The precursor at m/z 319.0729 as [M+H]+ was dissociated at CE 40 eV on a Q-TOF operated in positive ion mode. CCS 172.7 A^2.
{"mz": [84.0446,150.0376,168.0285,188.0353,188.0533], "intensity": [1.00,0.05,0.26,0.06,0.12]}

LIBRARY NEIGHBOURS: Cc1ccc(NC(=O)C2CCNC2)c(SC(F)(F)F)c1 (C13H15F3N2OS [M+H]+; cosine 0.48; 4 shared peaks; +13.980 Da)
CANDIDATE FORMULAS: C11H7F5N6 (+1.2 ppm), C13H13F3N2O2S (+2.0 ppm), C11H15F4O4P (+3.8 ppm), C10H11F5N2O4 (+5.4 ppm), C10H17F3N2O2S2 (-8.6 ppm); 81 CHNOPSFCl formulas within 10 ppm
FORMULA: C13H13F3N2O2S
PRECURSOR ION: C13H14F3N2O2S+
SMILES: Cc1ccc(NC(=O)C2CCC(=O)N2)c(SC(F)(F)F)c1
